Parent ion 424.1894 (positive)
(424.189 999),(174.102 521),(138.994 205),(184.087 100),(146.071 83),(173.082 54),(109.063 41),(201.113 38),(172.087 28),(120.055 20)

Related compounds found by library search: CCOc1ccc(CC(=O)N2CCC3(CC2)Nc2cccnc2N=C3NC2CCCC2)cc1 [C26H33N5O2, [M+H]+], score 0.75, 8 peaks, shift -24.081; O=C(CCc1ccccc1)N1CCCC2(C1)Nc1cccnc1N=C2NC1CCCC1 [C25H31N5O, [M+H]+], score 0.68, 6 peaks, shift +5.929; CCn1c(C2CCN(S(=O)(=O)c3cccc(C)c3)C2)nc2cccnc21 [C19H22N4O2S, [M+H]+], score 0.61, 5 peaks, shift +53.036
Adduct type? [M+H]+
Formula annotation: C23H26ClN5O
Annotate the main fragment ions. 201.113 C11H13N4+; 184.087 C11H10N3+; 174.102 C10H12N3+; 173.082 C9H9N4+; 146.071 C8H8N3+; 138.994 C7H4ClO+
Neutral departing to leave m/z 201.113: C12H14ClNO
Calculate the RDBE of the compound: 13
Which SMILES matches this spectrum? O=C(c1ccccc1Cl)N1CCC2(CC1)Nc1cccnc1N=C2NC1CCCC1
Which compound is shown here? 1-(2-CHLOROBENZOYL)-N-CYCLOPENTYL-1'H-SPIRO[PIPERIDINE-4,2'-PYRIDO[2,3-B]PYRAZIN]-3'-AMINE
Instrument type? Orbitrap ID-X
Energy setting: merged NCE 20/45/60
